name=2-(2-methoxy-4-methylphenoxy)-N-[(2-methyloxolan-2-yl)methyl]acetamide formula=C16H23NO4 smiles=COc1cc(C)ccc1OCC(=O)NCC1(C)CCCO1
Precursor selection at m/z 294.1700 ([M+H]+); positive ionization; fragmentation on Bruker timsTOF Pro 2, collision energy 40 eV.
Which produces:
{70.0656, 2} [C4H8N+] {79.0547, 4} [C6H7+] {81.0707, 6} [C6H9+] {91.0548, 5} [C7H7+]
{99.0811, 13} [C6H11O+] {121.0655, 5} [C8H9O+] {123.0448, 5} [C7H7O2+] {123.0806, 7} [C8H11O+]
{135.0448, 9} [C8H7O2+] {136.0524, 100} [C8H8O2+] {138.0678, 7} [C8H10O2+] {151.0762, 21} [C9H11O2+]
